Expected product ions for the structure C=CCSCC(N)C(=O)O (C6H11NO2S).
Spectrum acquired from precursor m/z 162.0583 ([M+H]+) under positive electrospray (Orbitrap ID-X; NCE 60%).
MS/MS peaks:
mz = { 41.0385,42.0338,44.9792,55.0177,58.9948,73.0104,74.0056 };
abundance = { 79,7,100,2,23,74,16 };
label = ["C3H5+","C2H4N+","CHS+","C3H3O+","C2H3S+","C3H5S+","C2H4NS+"]
